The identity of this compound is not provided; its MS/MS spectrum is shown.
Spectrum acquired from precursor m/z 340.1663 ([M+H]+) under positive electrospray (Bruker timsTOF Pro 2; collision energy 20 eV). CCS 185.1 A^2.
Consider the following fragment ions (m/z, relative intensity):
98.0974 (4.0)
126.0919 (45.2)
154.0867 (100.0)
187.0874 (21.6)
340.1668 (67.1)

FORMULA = C19H21N3O3
SMILES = O=C(CN1CCCCCC1=O)Nc1cnccc1Oc1ccccc1
